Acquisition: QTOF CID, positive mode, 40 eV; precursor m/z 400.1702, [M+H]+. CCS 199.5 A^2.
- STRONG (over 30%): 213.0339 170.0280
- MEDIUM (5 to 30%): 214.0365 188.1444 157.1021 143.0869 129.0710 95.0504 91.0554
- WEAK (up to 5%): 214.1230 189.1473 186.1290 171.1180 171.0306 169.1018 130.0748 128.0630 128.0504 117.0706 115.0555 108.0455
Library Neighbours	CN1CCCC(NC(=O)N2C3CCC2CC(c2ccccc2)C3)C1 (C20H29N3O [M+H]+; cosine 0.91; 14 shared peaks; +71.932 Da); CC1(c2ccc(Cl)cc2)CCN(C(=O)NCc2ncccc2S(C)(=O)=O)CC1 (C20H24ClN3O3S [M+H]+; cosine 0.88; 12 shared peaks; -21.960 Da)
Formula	C21H25N3O3S
Fragments	188.1444 C13H18N+, 170.0280 C7H8NO2S+, 129.0710 C10H9+
Smiles	CS(=O)(=O)c1cccnc1CNC(=O)N1CC(c2ccccc2)C2(CCC2)C1
